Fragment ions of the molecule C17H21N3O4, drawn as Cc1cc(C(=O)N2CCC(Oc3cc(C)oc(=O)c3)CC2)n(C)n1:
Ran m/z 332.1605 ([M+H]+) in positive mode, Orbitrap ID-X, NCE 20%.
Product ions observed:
109.0758:23 110.0597:148[C6H8NO+] 123.0550:206[C6H7N2O+] 127.0386:89[C6H7O3+] 206.1286:999[C11H16N3O+] 259.0643:27 332.1574:101
